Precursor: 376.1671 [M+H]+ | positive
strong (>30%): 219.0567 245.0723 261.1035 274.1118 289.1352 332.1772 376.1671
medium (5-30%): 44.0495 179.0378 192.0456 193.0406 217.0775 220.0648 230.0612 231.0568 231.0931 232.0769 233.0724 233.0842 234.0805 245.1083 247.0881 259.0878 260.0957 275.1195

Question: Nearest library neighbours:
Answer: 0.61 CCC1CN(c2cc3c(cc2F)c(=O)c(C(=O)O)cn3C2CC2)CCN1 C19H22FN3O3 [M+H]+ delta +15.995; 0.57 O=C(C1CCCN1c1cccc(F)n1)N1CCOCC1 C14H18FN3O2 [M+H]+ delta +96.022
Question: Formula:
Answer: C19H22FN3O4
Question: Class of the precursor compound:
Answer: Quinoline carboxylic acids
Question: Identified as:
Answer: Gatifloxacin
Question: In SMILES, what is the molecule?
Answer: COc1c(N2CCNC(C)C2)c(F)cc2c(=O)c(C(=O)O)cn(C3CC3)c12
Question: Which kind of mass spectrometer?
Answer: Orbitrap ID-X
Question: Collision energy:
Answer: merged NCE 20/30/60
